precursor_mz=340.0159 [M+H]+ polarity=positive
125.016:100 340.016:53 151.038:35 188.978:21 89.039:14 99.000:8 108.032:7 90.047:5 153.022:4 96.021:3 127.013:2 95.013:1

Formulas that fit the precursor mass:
C9H13Cl2F2NO6 (-0.5 ppm), C13H10ClN3O4S (+1.7 ppm), C14H6ClN7S (-2.3 ppm), C11H6F5N3O2S (-4.3 ppm); 108 CHNOPSFCl formulas within 10 ppm
Chemical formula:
C13H10ClN3O4S
Proposed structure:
Cc1c(Cl)cccc1S(=O)(=O)Nc1nnc(-c2ccco2)o1
Instrument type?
Bruker timsTOF Pro 2
Collision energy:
stepped 20/40/60 eV
Collision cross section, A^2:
171.7
